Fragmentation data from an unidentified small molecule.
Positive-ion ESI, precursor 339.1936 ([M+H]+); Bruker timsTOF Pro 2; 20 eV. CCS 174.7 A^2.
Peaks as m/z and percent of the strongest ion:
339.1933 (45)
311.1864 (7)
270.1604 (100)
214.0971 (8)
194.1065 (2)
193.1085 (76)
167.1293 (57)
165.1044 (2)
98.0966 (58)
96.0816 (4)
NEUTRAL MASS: 338.1855
FORMULA: C18H22N6O
SMILES: N#Cc1cccc(CCNC(=O)N2CCCC(Cn3ccnn3)C2)c1
